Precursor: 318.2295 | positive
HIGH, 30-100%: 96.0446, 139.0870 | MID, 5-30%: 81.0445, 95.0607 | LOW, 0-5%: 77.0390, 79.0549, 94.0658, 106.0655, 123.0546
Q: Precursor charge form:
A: [M+H]+
Q: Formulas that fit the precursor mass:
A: C14H28FN5O2 (-1.5 ppm), C17H27N5O (+2.1 ppm), C17H35NS2 (+3.6 ppm), C12H27F4N5 (+6.2 ppm), C14H31N5OS (-8.5 ppm); 8 CHNOPSFCl formulas within 10 ppm
Q: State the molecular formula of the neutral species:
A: C17H27N5O
Q: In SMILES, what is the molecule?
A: Cc1cc(CN(C)CC2CCCN(C)C2c2cnn(C)c2)no1
Q: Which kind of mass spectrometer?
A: Bruker timsTOF Pro 2
Q: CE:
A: 60 eV
Q: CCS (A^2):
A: 175.7
